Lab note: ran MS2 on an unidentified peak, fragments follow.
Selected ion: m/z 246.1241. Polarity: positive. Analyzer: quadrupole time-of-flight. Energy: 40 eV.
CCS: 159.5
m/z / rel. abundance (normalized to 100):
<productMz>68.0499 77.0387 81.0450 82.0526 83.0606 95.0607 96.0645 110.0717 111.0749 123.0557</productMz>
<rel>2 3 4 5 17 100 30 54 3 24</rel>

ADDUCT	[M+H]+
FORMULA	C13H15N3O2
SMILES	Cn1nccc1CNC(=O)COc1ccccc1
NAME	N-[(1-methyl-1H-pyrazol-5-yl)methyl]-2-phenoxyacetamide
